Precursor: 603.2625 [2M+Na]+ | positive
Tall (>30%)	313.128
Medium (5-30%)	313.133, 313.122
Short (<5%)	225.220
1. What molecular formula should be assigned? C14H18N4O3
2. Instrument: Bruker timsTOF Pro 2
3. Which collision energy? 40 eV
4. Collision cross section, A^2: 253.0
